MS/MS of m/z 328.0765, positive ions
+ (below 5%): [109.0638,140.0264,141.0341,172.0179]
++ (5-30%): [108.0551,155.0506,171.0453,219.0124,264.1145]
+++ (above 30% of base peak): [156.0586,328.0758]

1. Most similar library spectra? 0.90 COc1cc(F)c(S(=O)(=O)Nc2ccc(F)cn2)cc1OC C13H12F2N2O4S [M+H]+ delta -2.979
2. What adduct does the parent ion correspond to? [M+H]+
3. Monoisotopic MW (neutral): 327.0689
4. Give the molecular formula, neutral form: C13H14FN3O4S
5. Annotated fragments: 219.0124 C8H8FO4S+; 155.0506 C8H8FO2+; 108.0551 C5H6N3+
6. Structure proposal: c1(OC)cc(F)c(S(=O)(=O)N(C)c2cnccn2)cc1OC
7. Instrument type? Bruker timsTOF Pro 2
8. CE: 20 eV
9. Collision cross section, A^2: 168.2
